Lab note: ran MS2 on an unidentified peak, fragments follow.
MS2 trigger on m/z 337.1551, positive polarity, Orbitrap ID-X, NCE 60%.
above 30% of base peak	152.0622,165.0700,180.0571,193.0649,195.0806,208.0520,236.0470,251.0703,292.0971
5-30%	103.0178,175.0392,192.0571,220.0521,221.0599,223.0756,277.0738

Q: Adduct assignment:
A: [M+H]+
Q: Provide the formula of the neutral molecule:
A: C20H20N2O3
Q: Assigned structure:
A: COc1ccc2occ(C(=O)c3ccc(N=C(C)N(C)C)cc3)c2c1
